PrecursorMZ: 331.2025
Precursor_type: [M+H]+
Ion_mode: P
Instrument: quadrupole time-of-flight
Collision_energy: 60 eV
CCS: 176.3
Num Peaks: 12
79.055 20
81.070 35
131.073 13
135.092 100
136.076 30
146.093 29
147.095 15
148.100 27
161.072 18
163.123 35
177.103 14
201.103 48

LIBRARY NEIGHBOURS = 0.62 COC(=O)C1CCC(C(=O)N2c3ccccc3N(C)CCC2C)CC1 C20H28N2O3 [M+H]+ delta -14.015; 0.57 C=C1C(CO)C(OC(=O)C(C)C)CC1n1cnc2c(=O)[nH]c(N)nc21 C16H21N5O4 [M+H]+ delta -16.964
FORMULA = C19H26N2O3
PRECURSOR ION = C19H27N2O3+
SMILES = C1(C)CCOC(C(=O)N2CCCc3c(NC(C)=O)ccc(C)c32)C1
